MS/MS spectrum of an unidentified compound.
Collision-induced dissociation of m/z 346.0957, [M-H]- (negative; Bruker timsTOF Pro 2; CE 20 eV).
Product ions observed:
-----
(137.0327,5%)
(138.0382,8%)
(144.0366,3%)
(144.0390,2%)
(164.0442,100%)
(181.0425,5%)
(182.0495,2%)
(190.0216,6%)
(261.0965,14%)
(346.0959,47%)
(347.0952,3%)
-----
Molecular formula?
C13H16F3N5OS
SMILES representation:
CCC(C)(NC(=O)Nc1cnn(CC(F)(F)F)c1)c1nccs1
